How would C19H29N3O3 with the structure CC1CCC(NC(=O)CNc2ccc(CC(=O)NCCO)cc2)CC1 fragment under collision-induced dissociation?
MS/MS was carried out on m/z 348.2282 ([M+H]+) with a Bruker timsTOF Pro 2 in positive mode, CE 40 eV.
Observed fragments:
peaks = [(97.1013, 132, "C7H13+"), (114.1280, 134, "C7H16N+"), (118.0655, 999, "C8H8N+"), (146.0601, 836, "C9H8NO+"), (163.0869, 328, "C9H11N2O+"), (164.0715, 129), (207.1136, 523, "C11H15N2O2+"), (259.1808, 580, "C16H23N2O+")]
CCS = 200.7
